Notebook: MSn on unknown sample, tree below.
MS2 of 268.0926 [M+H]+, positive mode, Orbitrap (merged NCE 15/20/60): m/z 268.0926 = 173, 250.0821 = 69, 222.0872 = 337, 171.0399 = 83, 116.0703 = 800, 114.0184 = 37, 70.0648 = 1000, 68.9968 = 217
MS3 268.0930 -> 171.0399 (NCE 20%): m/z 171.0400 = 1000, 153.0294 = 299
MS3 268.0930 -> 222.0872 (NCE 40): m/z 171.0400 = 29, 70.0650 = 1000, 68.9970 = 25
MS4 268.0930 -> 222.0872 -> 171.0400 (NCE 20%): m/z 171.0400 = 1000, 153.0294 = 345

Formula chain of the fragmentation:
C11H14N3O5+ -(CH2O2)-> C10H12N3O3+
FORMULA: C11H13N3O5
SMILES: Cn1c(=O)[nH]cc(C(=O)N2CCCC2C(=O)O)c1=O
